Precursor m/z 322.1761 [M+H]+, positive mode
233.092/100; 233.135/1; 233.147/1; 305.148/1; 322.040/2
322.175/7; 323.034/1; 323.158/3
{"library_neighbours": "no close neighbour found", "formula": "C16H23N3O4", "groups": "alcohol; methoxy; secondary amine; benzene ring", "smiles": "COc1cc(CNC(C)(C)CO)ccc1OCc1nc(C)no1", "instrument": "Orbitrap ID-X", "collision_energy": "NCE 15%"}
